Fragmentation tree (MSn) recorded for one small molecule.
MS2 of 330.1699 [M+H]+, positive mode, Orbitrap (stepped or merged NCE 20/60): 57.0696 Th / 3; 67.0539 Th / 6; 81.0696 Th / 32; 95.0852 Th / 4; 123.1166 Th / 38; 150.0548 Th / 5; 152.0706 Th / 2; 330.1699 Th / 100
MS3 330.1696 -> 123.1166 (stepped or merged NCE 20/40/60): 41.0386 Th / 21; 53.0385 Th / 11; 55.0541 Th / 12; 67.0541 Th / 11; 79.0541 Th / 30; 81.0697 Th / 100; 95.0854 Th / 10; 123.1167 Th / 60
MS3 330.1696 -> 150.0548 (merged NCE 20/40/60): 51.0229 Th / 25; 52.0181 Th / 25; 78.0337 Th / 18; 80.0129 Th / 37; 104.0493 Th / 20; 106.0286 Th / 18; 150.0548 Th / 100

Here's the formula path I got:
C19H24NO4+ -(C10H9NO4)-> C9H15+
C19H24NO4+ -(C11H16O2)-> C8H8NO2+
formula: C19H23NO4
name: N-(2,3-DIHYDRO-1,4-BENZODIOXIN-6-YL)-4,7,7-TRIMETHYL-3-OXOBICYCLO[2.2.1]HEPTANE-1-CARBOXAMIDE
smiles: C1(C)(C)C2(C)CCC1(C(=O)Nc1ccc3c(c1)OCCO3)CC2=O
